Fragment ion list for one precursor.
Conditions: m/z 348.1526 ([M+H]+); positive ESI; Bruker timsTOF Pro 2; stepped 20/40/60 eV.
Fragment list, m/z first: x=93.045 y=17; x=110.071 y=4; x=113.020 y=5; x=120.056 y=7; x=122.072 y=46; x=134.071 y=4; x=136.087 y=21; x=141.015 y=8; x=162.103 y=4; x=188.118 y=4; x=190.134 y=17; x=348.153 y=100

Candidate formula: C18H19F2N3O2. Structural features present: amide; alcohol; aniline nitrogen; benzene ring; pyridine; piperidine; aryl fluoride. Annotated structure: O=C(Nc1cccnc1N1CCC(CO)CC1)c1cc(F)cc(F)c1.
